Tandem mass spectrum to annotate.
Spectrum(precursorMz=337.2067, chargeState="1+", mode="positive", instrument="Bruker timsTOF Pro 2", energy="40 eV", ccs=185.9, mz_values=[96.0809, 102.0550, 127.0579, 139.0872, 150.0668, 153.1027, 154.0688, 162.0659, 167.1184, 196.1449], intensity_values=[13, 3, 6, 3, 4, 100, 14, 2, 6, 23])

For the [M+H]+ case the neutral comes to 337.2067 - 1.0073 = 336.1994 Da.
Of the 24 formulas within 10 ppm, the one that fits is C17H28N4OS (+3.1 ppm, RDBE 6).
Subformula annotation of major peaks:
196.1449 C10H18N3O+, loss of C7H11NS
167.1184 C9H15N2O+, loss of C8H14N2S
154.0688 C8H12NS+, loss of C9H17N3O
153.1027 C8H13N2O+, loss of C9H16N2S
139.0872 C7H11N2O+, loss of C10H18N2S
96.0809 C6H10N+, loss of C11H19N3OS
Hence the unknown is CC(C)(C)c1cnc(CN2CCC(N3CCCNC3=O)CC2)s1, corresponding to C17H28N4OS.
A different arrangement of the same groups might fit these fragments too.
